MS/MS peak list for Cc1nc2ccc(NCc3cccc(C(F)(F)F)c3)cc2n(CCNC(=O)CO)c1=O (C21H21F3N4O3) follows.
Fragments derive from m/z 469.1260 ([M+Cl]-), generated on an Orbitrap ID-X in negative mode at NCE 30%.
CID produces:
332.100 999
351.022 22
358.114 22
433.148 582 C21H20F3N4O3-
